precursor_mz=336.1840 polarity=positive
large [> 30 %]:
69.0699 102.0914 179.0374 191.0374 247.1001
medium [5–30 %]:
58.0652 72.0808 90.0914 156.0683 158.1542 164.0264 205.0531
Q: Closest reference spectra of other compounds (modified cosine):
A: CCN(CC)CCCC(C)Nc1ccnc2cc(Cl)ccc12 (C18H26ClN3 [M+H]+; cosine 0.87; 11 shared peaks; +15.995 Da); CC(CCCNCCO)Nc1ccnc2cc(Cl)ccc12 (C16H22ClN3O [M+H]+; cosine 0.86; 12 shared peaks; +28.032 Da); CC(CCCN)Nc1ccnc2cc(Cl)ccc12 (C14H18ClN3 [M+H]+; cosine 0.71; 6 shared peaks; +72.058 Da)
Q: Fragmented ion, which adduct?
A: [M+H]+
Q: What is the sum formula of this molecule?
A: C18H26ClN3O
Q: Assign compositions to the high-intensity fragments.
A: 247.1001 C14H16ClN2+, 205.0531 C11H10ClN2+, 191.0374 C10H8ClN2+, 179.0374 C9H8ClN2+, 158.1542 C9H20NO+, 102.0914 C5H12NO+, 72.0808 C4H10N+, 69.0699 C5H9+
Q: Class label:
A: Aminoquinolines and derivatives
Q: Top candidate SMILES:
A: CCN(CCO)CCCC(C)Nc1ccnc2cc(Cl)ccc12
Q: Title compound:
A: Hydroxychloroquine
Q: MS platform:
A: Orbitrap ID-X
Q: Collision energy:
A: 60% (normalized)
